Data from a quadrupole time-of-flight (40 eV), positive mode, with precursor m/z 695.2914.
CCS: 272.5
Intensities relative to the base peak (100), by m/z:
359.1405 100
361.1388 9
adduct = [2M+Na]+
neutral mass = 336.1508
formula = C17H24N2O3S
precursor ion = C34H48N4NaO6S2+
